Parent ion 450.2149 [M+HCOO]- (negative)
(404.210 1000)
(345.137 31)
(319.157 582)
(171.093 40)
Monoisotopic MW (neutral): 405.2165. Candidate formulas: C23H27N5O2 (+0.5 ppm), C18H28ClN9 (+2.7 ppm), C16H32N5O5P (+6.4 ppm); 65 CHNOPSFCl formulas within 10 ppm. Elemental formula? C23H27N5O2. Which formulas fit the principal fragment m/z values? 404.210 C23H26N5O2-, 345.137 C20H17N4O2-, 319.157 C19H19N4O-, 171.093 C11H11N2-. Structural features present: amide, urea, benzene ring, piperidine, imidazole. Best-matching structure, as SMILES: CC(C)n1c(C2CCCN(C(=O)c3cccc(NC(N)=O)c3)C2)nc2ccccc21. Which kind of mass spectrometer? Bruker timsTOF Pro 2. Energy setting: 20/40/60 eV combined. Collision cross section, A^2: 204.1.
